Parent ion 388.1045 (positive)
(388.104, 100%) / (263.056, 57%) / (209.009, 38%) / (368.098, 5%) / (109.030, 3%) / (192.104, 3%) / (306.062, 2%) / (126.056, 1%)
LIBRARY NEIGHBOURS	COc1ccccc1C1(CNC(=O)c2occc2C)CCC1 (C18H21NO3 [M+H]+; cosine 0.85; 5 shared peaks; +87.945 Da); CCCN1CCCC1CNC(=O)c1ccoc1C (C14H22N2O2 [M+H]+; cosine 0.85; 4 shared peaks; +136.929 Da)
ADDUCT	[M+H]+
CANDIDATE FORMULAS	C17H17ClF3N3O2 (+2.8 ppm), C10H20ClFN7O4P (-3.8 ppm), C12H19F6NO4S (+8.6 ppm), C23H15ClFN3 (+8.7 ppm), C10H22ClF3N3O5P (+8.9 ppm); 147 CHNOPSFCl formulas within 10 ppm
FORMULA	C17H17ClF3N3O2
FRAGMENTS	368.098 C17H17ClF2N3O2+; 263.056 C11H11ClF3N2+; 209.009 C7H5ClF3N2+
SMILES	N1(c2ncc(C(F)(F)F)cc2Cl)CCC(NC(=O)c2ccc(C)o2)CC1
INSTRUMENT	Bruker timsTOF Pro 2
COLLISION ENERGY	20 eV
CCS	185.9
